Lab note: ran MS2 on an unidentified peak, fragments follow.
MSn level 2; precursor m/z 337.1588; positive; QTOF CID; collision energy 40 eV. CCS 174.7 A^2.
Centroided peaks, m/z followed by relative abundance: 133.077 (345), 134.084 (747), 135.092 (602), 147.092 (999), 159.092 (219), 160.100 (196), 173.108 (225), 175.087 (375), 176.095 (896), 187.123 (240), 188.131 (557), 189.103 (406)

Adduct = [M+H]+
Neutral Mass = 336.1508
Precursor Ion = C17H25N2O3S+
Fragments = 176.095 C10H12N2O+; 147.092 C9H11N2+; 134.084 C8H10N2+
Formula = C17H24N2O3S
Rdbe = 7
Groups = amide; aniline nitrogen; benzene ring
Smiles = CCCS(=O)(=O)CC(=O)N1CCN(CC2CC2)c2ccccc21
